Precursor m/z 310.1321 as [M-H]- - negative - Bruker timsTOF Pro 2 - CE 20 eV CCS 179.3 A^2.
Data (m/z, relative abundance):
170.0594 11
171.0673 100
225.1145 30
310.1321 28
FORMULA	C16H17N5O2
FRAGMENTS	171.0673 C9H7N4-
SMILES	C1(CNC(=O)Cc2nc(-c3cc(C)c4[nH]cnc4c3)no2)CC1
